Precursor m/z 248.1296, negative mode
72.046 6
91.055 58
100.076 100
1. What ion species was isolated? [M-H]-
2. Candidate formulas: C14H19NO3 (+1.5 ppm), C12H21F2NS (+2.4 ppm), C11H20FNO4 (-3.1 ppm), C12H16FN5 (-8.4 ppm); 8 CHNOPSFCl formulas within 10 ppm
3. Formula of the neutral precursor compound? C14H19NO3
4. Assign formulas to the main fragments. 100.076 C5H10NO-, 91.055 C7H7-, 72.046 C3H6NO-
5. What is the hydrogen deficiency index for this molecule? 6
6. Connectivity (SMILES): c1cc(CCNC(=O)C(C)CC)cc(C(=O)O)c1
7. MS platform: Bruker timsTOF Pro 2
8. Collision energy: 40 eV
9. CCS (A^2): 166.9
